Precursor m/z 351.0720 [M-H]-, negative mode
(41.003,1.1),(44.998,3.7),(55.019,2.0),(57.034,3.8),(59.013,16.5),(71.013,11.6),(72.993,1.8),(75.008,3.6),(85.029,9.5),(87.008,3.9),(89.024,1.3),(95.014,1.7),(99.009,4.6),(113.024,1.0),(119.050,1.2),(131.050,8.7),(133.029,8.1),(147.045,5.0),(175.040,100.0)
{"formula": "C16H16O9", "fragments": "175.040 C10H7O3-, 131.050 C9H7O-, 85.029 C4H5O2-, 71.013 C3H3O2-, 59.013 C2H3O2-", "neutral_losses": "C6H8O6 (an anhydro-hexuronic acid) to 175.040", "smiles": "Cc1cc(=O)oc2cc(OC3OC(C(=O)O)C(O)C(O)C3O)ccc12", "name": "4-Methylumbelliferylglucuronide", "instrument": "Orbitrap ID-X", "collision_energy": "NCE 60"}
